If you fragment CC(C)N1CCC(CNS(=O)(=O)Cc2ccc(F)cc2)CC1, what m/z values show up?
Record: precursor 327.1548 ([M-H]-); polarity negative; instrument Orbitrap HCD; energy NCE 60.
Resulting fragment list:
63.962 -> 70 = O2S-
64.970 -> 100 = HO2S-
91.981 -> 21 = CH2NO2S-
111.093 -> 95 = C6H11N2-
175.055 -> 52
